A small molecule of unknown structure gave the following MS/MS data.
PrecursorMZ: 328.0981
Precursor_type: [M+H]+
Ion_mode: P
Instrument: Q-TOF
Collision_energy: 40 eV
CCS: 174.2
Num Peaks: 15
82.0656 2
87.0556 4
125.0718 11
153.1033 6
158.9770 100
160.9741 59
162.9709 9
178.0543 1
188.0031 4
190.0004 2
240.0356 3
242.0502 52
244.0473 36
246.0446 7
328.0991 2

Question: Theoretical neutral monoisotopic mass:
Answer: 327.0905
Question: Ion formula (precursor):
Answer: C15H20Cl2N3O+
Question: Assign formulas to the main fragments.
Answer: 242.0502 C12H14Cl2N+; 158.9770 C7H5Cl2+; 125.0718 C6H9N2O+
Question: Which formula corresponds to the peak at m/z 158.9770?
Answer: C7H5Cl2+
Question: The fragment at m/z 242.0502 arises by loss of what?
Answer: C3H6N2O
Question: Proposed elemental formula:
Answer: C15H19Cl2N3O
Question: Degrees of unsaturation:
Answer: 7
Question: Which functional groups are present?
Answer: tertiary amine, urea, benzene ring, piperidine, aryl chloride
Question: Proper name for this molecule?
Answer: 1-{1-[(3,5-dichlorophenyl)methyl]piperidin-4-yl}imidazolidin-2-one
Question: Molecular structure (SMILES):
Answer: O=C1NCCN1C1CCN(Cc2cc(Cl)cc(Cl)c2)CC1
